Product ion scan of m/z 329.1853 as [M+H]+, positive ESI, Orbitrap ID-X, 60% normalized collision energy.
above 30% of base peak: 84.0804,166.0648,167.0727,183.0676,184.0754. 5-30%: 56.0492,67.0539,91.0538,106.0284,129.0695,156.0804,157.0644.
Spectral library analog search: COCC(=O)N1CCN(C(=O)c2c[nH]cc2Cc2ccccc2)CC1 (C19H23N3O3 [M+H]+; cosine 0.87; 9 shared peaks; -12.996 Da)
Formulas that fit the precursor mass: C9H22F2N8O3 (-0.8 ppm), C14H24F4N2O2 (+1.9 ppm), C19H24N2O3 (-2.0 ppm); 18 CHNOPSFCl formulas within 5 ppm
Neutral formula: C19H24N2O3
Parent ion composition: C19H25N2O3+
Assign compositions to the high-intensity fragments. 184.0754 C12H10NO+, 183.0676 C12H9NO+, 167.0727 C12H9N+, 166.0648 C12H8N+, 156.0804 C11H10N+, 91.0538 C7H7+, 84.0804 C5H10N+, 56.0492 C3H6N+
Signature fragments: 91.0538 = benzyl/tropylium; 84.0804 = tetrahydropyridinium (piperidine type)
Which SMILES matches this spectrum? O=C(c1c[nH]cc1Cc1ccccc1)N1CCC(OCCO)CC1
